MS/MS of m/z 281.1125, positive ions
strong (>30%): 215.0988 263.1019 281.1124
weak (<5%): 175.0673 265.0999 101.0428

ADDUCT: [M+H]+
FORMULA: C14H17FN2OS
PRECURSOR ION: C14H18FN2OS+
FRAGMENTS: 263.1019 C14H16FN2S+; 215.0988 C13H12FN2+; 175.0673 C10H8FN2+
SMILES: CSCC(C)(O)CNc1ccc2ccc(F)cc2n1
INSTRUMENT: Bruker timsTOF Pro 2
COLLISION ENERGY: 20 eV
CCS: 161.7
